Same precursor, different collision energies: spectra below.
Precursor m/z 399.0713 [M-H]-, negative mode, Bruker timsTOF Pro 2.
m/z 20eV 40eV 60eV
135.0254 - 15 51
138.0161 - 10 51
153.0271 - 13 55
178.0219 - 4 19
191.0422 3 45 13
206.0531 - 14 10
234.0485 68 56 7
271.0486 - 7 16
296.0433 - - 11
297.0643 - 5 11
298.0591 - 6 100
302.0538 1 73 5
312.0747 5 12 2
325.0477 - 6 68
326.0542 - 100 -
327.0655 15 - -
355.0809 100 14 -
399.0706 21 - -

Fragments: 355.0809 C18H10F3N4O-, 326.0542 C17H7F3N3O-
Formula: C19H11F3N4O3
Smiles: O=C(O)CCc1nc2cc(F)c(F)cc2c2nc(=O)c(-c3ccc(F)cc3)nn12
